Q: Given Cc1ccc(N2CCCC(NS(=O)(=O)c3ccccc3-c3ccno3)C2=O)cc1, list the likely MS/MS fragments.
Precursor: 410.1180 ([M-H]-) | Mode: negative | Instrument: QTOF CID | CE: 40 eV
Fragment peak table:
+++ [> 30 %]:
144.0458
++ [5–30 %]:
102.0356,126.0348,173.1086,181.9920,208.0075,410.1193
+ [≤ 5 %]:
65.9989,106.0659,115.0422,382.1205
Collision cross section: 193.3
